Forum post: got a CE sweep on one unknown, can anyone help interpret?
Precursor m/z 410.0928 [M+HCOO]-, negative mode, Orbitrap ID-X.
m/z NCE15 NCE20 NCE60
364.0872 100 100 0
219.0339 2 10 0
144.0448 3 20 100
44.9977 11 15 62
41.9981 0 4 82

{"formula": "C18H15N5O2S", "smiles": "c1(CC(=O)NCc2ccc3c(c2)CC(=O)N3)csc(-c2ncccn2)n1"}
